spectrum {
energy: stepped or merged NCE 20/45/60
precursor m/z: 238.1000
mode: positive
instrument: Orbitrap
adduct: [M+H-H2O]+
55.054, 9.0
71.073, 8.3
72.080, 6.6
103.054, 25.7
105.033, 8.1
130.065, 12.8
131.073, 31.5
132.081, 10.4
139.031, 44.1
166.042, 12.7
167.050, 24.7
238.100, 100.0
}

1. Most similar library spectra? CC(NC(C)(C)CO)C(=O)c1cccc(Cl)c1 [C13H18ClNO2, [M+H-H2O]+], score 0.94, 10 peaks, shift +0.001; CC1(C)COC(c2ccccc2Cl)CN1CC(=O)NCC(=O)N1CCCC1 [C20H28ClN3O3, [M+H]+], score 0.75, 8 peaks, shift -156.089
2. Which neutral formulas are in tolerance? C6H18ClN7S (0.0 ppm), C8H15F2N3O4 (+0.9 ppm), C10H19ClFNO3 (-1.8 ppm), C13H18ClNO2 (+2.7 ppm), C11H17N3O2S (-3.4 ppm); 8 CHNOPSFCl formulas within 5 ppm
3. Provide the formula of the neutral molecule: C13H18ClNO2
4. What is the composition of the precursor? C13H17ClNO+
5. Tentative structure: CC1NC(C)(C)COC1(O)c1cccc(Cl)c1
6. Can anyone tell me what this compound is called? Radafaxine
